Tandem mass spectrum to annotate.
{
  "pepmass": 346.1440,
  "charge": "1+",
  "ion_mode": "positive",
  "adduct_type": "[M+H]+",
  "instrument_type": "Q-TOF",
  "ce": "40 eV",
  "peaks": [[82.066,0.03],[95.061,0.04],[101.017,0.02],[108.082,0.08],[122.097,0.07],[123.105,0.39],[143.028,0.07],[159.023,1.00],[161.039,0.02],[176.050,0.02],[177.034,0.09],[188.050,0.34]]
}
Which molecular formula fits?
C14H23N3O5S
Molecular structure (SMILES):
Cc1nc(S(=O)(=O)N2CCC(O)(C(C)(C)C(=O)O)CC2)cn1C
Can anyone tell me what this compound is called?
2-{1-[(1,2-dimethyl-1H-imidazol-4-yl)sulfonyl]-4-hydroxypiperidin-4-yl}-2-methylpropanoic acid
